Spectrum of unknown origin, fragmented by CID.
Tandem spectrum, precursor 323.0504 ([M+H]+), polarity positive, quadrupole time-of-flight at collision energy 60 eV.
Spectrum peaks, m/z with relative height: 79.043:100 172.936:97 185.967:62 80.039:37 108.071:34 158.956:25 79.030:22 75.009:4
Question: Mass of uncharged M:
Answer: 322.0429
Question: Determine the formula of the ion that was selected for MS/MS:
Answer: C13H16BrN4O+
Question: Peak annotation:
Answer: 185.967 C5H5BrN3+; 172.936 C4H2BrN2O+; 158.956 C4H4BrN2+; 108.071 C6H8N2+; 79.043 C5H5N+
Question: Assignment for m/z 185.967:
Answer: C5H5BrN3+
Question: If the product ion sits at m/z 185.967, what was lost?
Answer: C8H11NO
Question: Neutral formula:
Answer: C13H15BrN4O
Question: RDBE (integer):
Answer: 8
Question: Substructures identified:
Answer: amide, pyridine, pyrazole, aryl bromide
Question: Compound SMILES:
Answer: CCn1ncc(Br)c1C(=O)N(C)c1ccnc(C)c1
